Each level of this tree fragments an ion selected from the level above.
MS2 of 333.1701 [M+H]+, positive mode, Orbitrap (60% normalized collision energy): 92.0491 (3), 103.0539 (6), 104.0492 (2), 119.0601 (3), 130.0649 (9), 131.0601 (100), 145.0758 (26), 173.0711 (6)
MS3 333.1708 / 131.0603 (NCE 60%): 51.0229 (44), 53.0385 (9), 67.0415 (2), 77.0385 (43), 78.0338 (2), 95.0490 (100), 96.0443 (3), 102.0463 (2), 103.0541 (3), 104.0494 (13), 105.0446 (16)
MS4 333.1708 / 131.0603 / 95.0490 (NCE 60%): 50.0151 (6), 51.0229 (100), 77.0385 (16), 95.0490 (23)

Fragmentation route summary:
C20H21N4O+, minus C12H14N2O gives C8H7N2+
FORMULA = C20H20N4O
SMILES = CC(c1cccc(C#N)c1)N(C)C(=O)CCc1[nH]nc2ccccc12
